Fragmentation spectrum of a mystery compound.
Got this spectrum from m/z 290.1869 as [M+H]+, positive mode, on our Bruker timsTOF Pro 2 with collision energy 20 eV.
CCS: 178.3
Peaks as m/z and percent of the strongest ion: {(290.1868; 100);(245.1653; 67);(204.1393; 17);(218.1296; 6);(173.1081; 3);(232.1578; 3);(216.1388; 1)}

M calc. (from [M+H]+): 290.1869 - 1.0073 = 289.1796 Da
With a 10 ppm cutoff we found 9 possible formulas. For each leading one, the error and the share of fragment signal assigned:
C13H24FN3O3 -1.9 ppm, 73%
C16H23N3O2 +2.1 ppm, 100%
C11H23F4N3O +6.6 ppm, 77%
C9H20FN9O +7.4 ppm, 100%
Tied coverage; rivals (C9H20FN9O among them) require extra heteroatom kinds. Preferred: C16H23N3O2, +2.1 ppm, RDBE 7.
Reading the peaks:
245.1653 C15H21N2O+, loss of formamide (or NH3 + CO) (CH3NO)
218.1296 C12H16N3O+, loss of C4H8O
204.1393 C13H18NO+, loss of C3H6N2O
Interpreted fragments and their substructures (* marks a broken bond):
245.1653 *CN1CCc2ccc(NCC3(C)COC3)cc2C1
218.1296 *CNc1ccc2c(c1)CN(CC(N)=O)CC2
Verdict: CC1(CNc2ccc3c(c2)CN(CC(N)=O)CC3)COC1 (formula C16H23N3O2).
